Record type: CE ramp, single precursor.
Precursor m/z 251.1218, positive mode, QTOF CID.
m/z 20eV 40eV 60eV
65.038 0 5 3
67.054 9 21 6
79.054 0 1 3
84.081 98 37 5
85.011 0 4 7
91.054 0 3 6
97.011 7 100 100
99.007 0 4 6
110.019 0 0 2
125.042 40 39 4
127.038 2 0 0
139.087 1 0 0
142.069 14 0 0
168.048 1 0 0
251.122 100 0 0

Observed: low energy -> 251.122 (C13H19N2OS+) base peak; high energy -> 97.011 (C5H5S+) base peak.
Question: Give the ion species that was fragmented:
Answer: [M+H-CH3OH]+
Question: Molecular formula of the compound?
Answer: C14H22N2O2S
Question: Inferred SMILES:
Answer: COC1(CNC(=O)NCC(C)c2ccsc2)CCC1
